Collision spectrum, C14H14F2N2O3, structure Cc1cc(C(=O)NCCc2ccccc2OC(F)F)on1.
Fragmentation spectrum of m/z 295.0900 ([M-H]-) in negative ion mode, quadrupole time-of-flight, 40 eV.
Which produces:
30-100%: 107.0501 [C7H7O-] / 119.0504 [C8H7O-] | 5-30%: 131.0386 / 125.0347 [C5H5N2O2-] / 241.0288 / 168.0477 / 144.0448 [C9H6NO-] | 0-5%: 158.0601 / 245.0926 [C13H13N2O3-] / 193.0404 [C12H5N2O-] / 141.0325 / 121.0429 / 91.0555 [C7H7-] / 117.0421 / 179.0261 / 255.0294 / 229.0323
CCS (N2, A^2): 163.5
